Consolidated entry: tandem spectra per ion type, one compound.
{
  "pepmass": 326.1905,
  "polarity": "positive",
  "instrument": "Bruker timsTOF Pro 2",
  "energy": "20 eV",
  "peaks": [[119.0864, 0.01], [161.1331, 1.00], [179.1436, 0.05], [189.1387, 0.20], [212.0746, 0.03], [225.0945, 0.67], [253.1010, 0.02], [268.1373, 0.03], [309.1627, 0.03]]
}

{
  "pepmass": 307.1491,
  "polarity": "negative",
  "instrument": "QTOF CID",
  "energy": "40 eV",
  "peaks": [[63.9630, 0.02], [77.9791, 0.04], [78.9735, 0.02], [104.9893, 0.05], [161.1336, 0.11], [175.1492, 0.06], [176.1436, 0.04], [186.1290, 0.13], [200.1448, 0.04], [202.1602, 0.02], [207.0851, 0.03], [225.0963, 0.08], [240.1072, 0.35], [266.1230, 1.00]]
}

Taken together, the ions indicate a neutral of 308.1567 from 326.1905 as [M+NH4]+; 308.1564 from 307.1491 as [M-H]-.
Question: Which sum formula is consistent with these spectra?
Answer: C16H24N2O2S
Question: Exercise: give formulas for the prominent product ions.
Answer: from the [M-H]- precursor, 266.1230 C14H20NO2S-; 240.1072 C12H18NO2S-; 225.0963 C12H17O2S-; 161.1336 C12H17-; 104.9893 C2H3NO2S-
Question: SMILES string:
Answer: Cc1cc(C(C)(C)C)cc(C)c1S(=O)(=O)NC(C)CC#N
